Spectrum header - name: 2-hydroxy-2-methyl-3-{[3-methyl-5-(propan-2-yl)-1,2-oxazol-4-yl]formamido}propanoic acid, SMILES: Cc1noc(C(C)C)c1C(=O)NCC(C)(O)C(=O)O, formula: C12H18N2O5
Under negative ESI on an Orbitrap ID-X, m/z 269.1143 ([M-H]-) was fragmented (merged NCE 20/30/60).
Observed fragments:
269.115 100 C12H17N2O5-
251.104 3 C12H15N2O4-
223.109 32 C11H15N2O3-
181.098 3 C9H13N2O2-
179.082 3 C9H11N2O2-
167.082 10 C8H11N2O2-
124.076 5 C7H10NO-
98.024 6 C4H4NO2-
70.029 3 C3H4NO-
41.998 24 CNO-
